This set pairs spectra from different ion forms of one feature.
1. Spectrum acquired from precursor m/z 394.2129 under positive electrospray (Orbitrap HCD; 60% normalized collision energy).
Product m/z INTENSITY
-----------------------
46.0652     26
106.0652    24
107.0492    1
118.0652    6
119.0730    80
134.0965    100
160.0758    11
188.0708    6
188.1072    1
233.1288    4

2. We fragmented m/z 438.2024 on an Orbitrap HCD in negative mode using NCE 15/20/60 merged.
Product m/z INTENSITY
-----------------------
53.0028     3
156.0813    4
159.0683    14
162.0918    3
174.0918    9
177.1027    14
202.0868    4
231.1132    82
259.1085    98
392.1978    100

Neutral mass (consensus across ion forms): 393.2056 from 394.2129 as [M+H]+, 393.2042 from 438.2024 as [M+HCOO]-
Q: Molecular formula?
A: C23H27N3O3
Q: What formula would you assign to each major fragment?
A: from the [M+H]+ precursor, 160.0758 C10H10NO+; 134.0965 C9H12N+; 119.0730 C8H9N+; 106.0652 C7H8N+; 46.0652 C2H8N+
Q: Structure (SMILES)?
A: CCc1ccccc1N1CC(C(=O)Nc2ccc(CC(=O)N(C)C)cc2)CC1=O
